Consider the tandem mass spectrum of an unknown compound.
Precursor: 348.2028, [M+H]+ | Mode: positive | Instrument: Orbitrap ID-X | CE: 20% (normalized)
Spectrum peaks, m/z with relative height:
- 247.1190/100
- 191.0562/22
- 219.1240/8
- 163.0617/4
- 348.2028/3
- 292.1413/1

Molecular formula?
C17H25N5O3
Functional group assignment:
amide, pyrazole
Candidate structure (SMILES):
Cc1nn(CC(=O)NCC2CCCO2)c(=O)c2c1cnn2C(C)(C)C
